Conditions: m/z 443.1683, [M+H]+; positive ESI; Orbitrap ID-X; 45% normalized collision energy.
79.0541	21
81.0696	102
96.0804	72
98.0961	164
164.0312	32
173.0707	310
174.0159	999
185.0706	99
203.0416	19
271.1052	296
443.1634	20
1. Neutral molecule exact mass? 442.1617
2. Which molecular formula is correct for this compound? C23H21F3N4O2
3. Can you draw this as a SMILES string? O=C(c1ccc(C(F)(F)F)nc1)N1CCC(Cn2nc(-c3ccccc3)ccc2=O)CC1
